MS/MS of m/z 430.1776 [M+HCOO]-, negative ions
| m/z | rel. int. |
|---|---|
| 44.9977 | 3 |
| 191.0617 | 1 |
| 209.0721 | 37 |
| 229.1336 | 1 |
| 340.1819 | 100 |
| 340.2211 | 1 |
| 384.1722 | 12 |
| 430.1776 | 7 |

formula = C21H24FN3O3
fragments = 384.1722 C21H23FN3O3-, 340.1819 C20H23FN3O-
smiles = CC(C)(C)c1ccc(NC(=O)NCC2CN(c3ccc(F)cc3)C(=O)O2)cc1
instrument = Orbitrap ID-X
collision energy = 15% (normalized)
